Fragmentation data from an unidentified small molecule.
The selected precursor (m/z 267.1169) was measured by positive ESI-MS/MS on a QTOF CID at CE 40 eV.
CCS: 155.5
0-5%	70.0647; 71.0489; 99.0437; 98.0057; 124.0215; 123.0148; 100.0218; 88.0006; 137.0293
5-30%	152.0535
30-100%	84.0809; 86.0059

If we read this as [M+H]+, the neutral should be 267.1169 - 1.0073 = 266.1096 Da.
Got 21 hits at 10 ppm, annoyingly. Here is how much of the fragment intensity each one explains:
C10H19FN2O3S -1.6 ppm, 88%
C13H18N2O2S +2.7 ppm, 99%
C8H19ClN6S +5.9 ppm, 84%
C10H16F2N2O4 +6.8 ppm, 99%
C10H16F2N2O4 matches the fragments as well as C13H18N2O2S; still, the formula is C13H18N2O2S (+2.7 ppm, RDBE 6).
Identify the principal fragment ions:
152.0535 C8H10NS+, loss of C5H9NO2
86.0059 C3H4NS+, loss of C10H15NO2
84.0809 C5H10N+, loss of C8H9NO2S; tetrahydropyridinium (piperidine type)
71.0489 C4H7O+, loss of C9H12N2OS
70.0647 C4H8N+, loss of C9H11NO2S
The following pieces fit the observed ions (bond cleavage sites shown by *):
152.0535 *CCCCC(*)c1nccs1
86.0059 *c1nccs1
84.0809 *C1CCCCN1*
71.0489 *C1CCOC1
Which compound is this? 1-(oxolane-3-carbonyl)-2-(1,3-thiazol-2-yl)piperidine, C13H18N2O2S, SMILES O=C(C1CCOC1)N1CCCCC1c1nccs1.
